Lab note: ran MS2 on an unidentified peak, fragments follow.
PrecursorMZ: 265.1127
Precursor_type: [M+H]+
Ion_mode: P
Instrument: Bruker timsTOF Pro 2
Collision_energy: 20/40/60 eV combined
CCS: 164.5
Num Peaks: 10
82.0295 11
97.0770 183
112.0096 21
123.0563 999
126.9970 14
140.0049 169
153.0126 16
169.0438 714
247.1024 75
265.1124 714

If [M+H]+ is correct, the neutral compound is 265.1127 - 1.0073 = 264.1054 Da.
There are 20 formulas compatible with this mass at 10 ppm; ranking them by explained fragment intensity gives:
C12H16N4OS +3.6 ppm, 100%
C9H17FN4O2S -0.8 ppm, 99%
C10H21N2O2PS -2.7 ppm, 96%
C10H18FN2O3P +5.7 ppm, 91%
Coverage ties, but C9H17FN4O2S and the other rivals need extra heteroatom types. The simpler C12H16N4OS is right (+3.6 ppm; RDBE 7).
Reading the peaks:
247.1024 C12H15N4S+, loss of water (H2O)
169.0438 C7H9N2OS+, loss of C5H8N2
140.0049 C5H4N2OS+, loss of C7H13N2
123.0563 C6H7N2O+, loss of C6H10N2S
97.0770 C5H9N2+, loss of C7H8N2OS
Fragment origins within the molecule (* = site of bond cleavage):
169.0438 *C(=O)Nc1nc(CCC)cs1
140.0049 *Cc1csc(NC(*)=O)n1
123.0563 *C(=O)c1cc(C)nn1C
97.0770 *c1cc(C)nn1C
Match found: C12H16N4OS / CCCc1csc(NC(=O)c2cc(C)nn2C)n1
